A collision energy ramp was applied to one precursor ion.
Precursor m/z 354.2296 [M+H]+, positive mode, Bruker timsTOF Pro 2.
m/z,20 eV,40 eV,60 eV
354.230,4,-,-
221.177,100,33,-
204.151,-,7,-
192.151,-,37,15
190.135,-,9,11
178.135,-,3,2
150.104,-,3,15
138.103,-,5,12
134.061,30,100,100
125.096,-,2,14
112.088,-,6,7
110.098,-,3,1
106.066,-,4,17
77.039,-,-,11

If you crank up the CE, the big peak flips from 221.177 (C12H21N4+) to 134.061 (C8H8NO+).
fragments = 221.177 C12H21N4+; 192.151 C11H18N3+; 190.135 C11H16N3+; 150.104 C8H12N3+; 138.103 C7H12N3+; 134.061 C8H8NO+; 106.066 C7H8N+; 77.039 C6H5+
formula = C20H27N5O
smiles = Cc1cnccc1CC(=O)N1CC(c2nc(C(C)C)n[nH]2)C(C2CC2)C1
